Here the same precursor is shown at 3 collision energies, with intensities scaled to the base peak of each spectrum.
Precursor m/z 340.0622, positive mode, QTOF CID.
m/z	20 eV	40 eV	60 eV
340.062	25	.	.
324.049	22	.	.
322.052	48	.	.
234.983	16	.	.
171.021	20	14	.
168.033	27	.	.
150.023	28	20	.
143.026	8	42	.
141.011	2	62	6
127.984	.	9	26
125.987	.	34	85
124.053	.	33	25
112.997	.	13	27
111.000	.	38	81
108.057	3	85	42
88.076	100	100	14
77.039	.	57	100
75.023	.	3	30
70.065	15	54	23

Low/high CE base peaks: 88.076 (C4H10NO+) / 77.039 (C6H5+).
Question: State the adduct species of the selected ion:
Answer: [M+H]+
Question: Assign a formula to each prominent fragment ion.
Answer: 322.052 C12H17ClNO5S+, 234.983 C8H8ClO4S+, 171.021 C8H8ClO2+, 168.033 C4H10NO4S+, 150.023 C4H8NO3S+, 143.026 C7H8ClO+, 141.011 C7H6ClO+, 111.000 C6H4Cl+
Question: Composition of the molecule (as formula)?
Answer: C12H18ClNO6S
Question: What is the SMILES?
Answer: COc1cc(S(=O)(=O)N(CCO)CCO)c(OC)cc1Cl
